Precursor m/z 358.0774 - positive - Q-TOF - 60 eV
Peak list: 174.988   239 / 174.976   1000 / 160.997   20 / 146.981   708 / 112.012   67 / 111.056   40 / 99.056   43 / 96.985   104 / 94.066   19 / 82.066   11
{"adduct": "[M+H]+", "neutral_mass": "357.0692", "precursor_ion": "C15H15ClF2N3O3+", "fragments": "174.976 C7H2ClF2O+, 146.981 C6H2ClF2+, 99.056 C4H7N2O+", "formula": "C15H14ClF2N3O3", "rdbe": "9", "smiles": "Cn1cc(OC2COCC2NC(=O)c2ccc(F)c(Cl)c2F)cn1", "name": "3-chloro-2,4-difluoro-N-[(3S,4S)-4-[(1-methyl-1H-pyrazol-4-yl)oxy]oxolan-3-yl]benzamide"}
